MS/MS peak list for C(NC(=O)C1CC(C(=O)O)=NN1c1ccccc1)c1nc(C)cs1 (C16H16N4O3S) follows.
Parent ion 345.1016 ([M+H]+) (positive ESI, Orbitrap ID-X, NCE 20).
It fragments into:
1) 112.0212 = 45 = C5H6NS+
2) 129.0477 = 44 = C5H9N2S+
3) 145.0756 = 32 = C9H9N2+
4) 157.0427 = 4 = C6H9N2OS+
5) 161.0706 = 7 = C9H9N2O+
6) 173.0707 = 7 = C10H9N2O+
7) 189.0656 = 24 = C10H9N2O2+
8) 208.0537 = 7 = C9H10N3OS+
9) 215.0635 = 30
10) 217.0605 = 4 = C11H9N2O3+
11) 232.0902 = 15 = C12H14N3S+
12) 256.0900 = 12 = C14H14N3S+
13) 260.0849 = 100 = C13H14N3OS+
14) 273.1167 = 5 = C14H17N4S+
15) 327.0909 = 7 = C16H15N4O2S+
16) 345.1013 = 12 = C16H17N4O3S+
